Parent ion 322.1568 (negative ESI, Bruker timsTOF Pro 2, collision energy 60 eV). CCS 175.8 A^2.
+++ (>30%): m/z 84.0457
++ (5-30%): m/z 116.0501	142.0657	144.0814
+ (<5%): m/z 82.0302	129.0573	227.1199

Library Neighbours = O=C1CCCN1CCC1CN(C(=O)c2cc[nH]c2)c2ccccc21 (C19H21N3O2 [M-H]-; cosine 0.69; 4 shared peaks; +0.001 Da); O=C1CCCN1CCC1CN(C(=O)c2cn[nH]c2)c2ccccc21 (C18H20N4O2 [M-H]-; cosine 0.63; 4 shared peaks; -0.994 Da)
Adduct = [M-H]-
Formula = C19H21N3O2
Precursor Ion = C19H20N3O2-
Fragments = 142.0657 C10H8N-, 116.0501 C8H6N-, 84.0457 C4H6NO-
Smiles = O=C1CCCN1CCC1CN(C(=O)c2ccc[nH]2)c2ccccc21
Name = 1-{2-[1-(1H-pyrrole-2-carbonyl)-2,3-dihydro-1H-indol-3-yl]ethyl}pyrrolidin-2-one
